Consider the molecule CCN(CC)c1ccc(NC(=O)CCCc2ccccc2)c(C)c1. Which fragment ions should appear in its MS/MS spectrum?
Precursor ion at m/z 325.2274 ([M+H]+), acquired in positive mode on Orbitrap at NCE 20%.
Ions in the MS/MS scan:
big peaks, 30-100% | 325.2278 [C21H29N2O+]
mid-size peaks, 5-30% | 296.1888 [C19H24N2O+]
small peaks, 0-5% | 91.0542 [C7H7+] / 297.1947
